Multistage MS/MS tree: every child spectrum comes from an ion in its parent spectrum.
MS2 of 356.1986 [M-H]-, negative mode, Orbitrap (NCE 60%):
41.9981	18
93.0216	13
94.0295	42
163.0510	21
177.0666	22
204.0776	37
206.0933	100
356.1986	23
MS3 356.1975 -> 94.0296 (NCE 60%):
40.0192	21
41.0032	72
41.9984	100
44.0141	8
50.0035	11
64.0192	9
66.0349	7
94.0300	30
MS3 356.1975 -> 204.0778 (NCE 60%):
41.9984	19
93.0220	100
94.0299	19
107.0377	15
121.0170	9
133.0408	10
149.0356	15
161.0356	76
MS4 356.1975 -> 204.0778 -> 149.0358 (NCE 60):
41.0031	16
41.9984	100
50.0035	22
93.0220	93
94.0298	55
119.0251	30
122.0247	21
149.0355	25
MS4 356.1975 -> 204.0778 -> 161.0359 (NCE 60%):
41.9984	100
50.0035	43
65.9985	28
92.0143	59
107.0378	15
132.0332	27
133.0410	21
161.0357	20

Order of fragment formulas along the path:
C20H26N3O3- -(C15H22N2O2)-> C5H4NO-
C20H26N3O3- -(C10H16O)-> C10H10N3O2- -(C3H5N)-> C7H5N2O2-
C20H26N3O3- -(C10H16O)-> C10H10N3O2- -(C2H5N)-> C8H5N2O2-
Q: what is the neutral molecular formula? C20H27N3O3. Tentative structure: c1cc(C(=O)N2CCN(C(=O)C3CC3C3CCCCC3)CC2)c[nH]c1=O.
